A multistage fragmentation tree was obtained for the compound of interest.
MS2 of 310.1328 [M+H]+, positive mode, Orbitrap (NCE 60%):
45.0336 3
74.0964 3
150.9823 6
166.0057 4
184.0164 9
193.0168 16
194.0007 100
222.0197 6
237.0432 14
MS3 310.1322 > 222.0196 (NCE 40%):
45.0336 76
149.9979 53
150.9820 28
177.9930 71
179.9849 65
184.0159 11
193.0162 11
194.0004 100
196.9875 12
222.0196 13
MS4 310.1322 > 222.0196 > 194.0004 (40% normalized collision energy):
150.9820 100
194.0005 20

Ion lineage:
C15H21ClN3O2+ -(C5H14N)-> C10H7ClN2O2+ -(CH2N)-> C9H5ClNO2+
Formula: C15H20ClN3O2
Smiles: CCN(CC)CCNC(=O)c1cc(C#N)c(Cl)cc1OC
